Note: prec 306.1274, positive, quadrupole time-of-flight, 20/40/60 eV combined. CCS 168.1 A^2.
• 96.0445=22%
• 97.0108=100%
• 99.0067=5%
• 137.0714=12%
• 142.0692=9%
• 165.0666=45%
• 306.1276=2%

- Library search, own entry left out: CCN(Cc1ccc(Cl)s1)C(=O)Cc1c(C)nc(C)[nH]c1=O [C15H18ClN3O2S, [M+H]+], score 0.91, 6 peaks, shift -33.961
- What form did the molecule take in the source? [M+H]+
- Formula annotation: C15H19N3O2S
- Give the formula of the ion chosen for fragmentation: C15H20N3O2S+
- For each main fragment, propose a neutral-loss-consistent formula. 165.0666 C8H9N2O2+, 142.0692 C7H12NS+, 137.0714 C7H9N2O+, 97.0108 C5H5S+, 96.0445 C5H6NO+
- Determine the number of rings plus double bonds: 8
- Resolved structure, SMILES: CCN(Cc1cccs1)C(=O)Cc1c(C)nc(C)[nH]c1=O
- What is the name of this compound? 2-(2,4-dimethyl-6-oxo-1,6-dihydropyrimidin-5-yl)-N-ethyl-N-[(thiophen-2-yl)methyl]acetamide
